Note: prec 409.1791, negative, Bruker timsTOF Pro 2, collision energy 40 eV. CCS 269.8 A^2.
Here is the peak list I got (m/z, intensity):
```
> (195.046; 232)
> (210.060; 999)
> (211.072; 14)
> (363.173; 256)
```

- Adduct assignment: [M+HCOO]-
- Monoisotopic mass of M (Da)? 364.1821
- From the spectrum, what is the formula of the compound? C19H28N2O3S
- Main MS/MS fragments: 363.173 C19H27N2O3S-; 210.060 C10H12NO2S-
- What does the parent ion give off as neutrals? CH2O2 (formic acid from the adduct) to 363.173
- Degree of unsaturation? 7
- What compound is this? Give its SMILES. CCCNC(=O)C1CCN(S(=O)(=O)c2ccc3c(c2)CCCC3)CC1
